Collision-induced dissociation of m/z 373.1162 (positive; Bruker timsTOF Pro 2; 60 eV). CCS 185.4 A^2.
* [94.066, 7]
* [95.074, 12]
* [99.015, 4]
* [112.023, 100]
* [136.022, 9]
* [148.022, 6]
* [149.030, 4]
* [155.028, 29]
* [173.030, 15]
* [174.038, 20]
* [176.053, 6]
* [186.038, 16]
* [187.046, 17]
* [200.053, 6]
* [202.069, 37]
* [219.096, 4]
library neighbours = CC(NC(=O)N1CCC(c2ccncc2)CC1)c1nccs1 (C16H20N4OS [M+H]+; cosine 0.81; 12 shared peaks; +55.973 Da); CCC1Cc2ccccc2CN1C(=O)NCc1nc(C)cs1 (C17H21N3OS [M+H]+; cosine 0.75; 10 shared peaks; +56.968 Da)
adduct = [M+H]+
candidate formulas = C15H13FN8O3 (-1.5 ppm), C10H13F5N8O2 (+2.0 ppm), C18H20N4OS2 (+2.9 ppm), C12H17ClN8O4 (+7.5 ppm), C10H19ClF2N8OS (+8.1 ppm); 131 CHNOPSFCl formulas within 10 ppm
formula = C18H20N4OS2
precursor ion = C18H21N4OS2+
fragments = 202.069 C12H12NS+, 155.028 C6H7N2OS+, 112.023 C5H6NS+
groups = urea; benzene ring; piperidine; thiazole
smiles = O=C(NCCc1nccs1)N1CCC(c2nc3ccccc3s2)CC1
